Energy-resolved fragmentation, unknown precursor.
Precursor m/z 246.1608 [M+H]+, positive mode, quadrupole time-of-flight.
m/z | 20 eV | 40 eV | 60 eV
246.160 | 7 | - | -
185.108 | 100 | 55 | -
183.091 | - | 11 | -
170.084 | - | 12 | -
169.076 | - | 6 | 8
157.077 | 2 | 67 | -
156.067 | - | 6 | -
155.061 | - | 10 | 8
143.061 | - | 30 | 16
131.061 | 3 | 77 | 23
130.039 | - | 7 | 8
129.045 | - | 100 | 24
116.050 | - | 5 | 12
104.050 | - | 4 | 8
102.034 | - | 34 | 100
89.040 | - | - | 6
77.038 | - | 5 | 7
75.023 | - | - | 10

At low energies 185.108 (C12H13N2+) dominates the spectrum; 102.034 (C7H4N+) does so at high energies.
Q: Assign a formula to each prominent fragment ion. 185.108 C12H13N2+, 183.091 C12H11N2+, 170.084 C11H10N2+, 157.077 C10H9N2+, 155.061 C10H7N2+, 143.061 C9H7N2+, 131.061 C8H7N2+, 129.045 C8H5N2+
So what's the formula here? C14H19N3O
What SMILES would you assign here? C1CC(NCCO)CCN1c1ccc(C#N)cc1
